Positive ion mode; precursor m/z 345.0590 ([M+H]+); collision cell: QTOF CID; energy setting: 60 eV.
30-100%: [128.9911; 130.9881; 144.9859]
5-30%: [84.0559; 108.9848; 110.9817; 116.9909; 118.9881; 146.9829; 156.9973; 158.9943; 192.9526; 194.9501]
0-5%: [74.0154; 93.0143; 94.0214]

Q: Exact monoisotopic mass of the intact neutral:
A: 344.0510
Q: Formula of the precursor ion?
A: C13H15ClFN4O2S+
Q: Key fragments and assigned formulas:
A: 192.9526 C6H3ClFO2S+, 84.0559 C3H6N3+
Q: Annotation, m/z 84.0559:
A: C3H6N3+
Q: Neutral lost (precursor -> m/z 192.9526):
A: C7H12N4
Q: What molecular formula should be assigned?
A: C13H14ClFN4O2S
Q: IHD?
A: 8
Q: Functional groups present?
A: sulfonamide, benzene ring, pyrrolidine, aryl fluoride, aryl chloride
Q: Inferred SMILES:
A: Cn1cnnc1C1CCCN1S(=O)(=O)c1ccc(Cl)cc1F
